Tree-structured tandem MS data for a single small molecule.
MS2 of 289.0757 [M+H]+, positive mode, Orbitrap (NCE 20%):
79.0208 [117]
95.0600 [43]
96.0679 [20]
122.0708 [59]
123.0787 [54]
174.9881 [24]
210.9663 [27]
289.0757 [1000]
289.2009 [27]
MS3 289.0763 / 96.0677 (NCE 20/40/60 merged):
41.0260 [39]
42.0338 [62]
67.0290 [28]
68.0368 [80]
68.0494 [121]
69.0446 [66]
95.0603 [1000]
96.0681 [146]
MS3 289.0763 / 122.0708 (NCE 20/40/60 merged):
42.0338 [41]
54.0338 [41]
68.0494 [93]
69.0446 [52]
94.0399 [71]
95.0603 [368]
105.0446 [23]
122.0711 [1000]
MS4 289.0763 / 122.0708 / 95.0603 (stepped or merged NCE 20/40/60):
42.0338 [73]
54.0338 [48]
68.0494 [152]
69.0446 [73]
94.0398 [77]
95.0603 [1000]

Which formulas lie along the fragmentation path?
C13H13N4O2S+, minus C8H5N2O2S gives C5H8N2+
C13H13N4O2S+, minus C7H5NO2S gives C6H8N3+, minus CHN gives C5H7N2+
1. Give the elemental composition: C13H12N4O2S
2. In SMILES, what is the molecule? N#Cc1ccc(S(=O)(=O)N2CCn3nccc3C2)cc1
